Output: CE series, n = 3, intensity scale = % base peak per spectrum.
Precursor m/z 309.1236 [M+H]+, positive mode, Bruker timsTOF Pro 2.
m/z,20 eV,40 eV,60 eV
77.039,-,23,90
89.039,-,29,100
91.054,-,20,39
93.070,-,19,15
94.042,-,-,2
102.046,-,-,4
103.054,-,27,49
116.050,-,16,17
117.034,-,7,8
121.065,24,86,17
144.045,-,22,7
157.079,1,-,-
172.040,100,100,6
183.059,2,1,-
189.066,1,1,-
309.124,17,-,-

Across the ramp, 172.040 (C10H6NO2+) is the base peak at the low end and 89.039 (C7H5+) at the high end.
formula: C18H16N2O3
smiles: O=C(NCCc1ccc(O)cc1)c1ccc(-c2cnco2)cc1
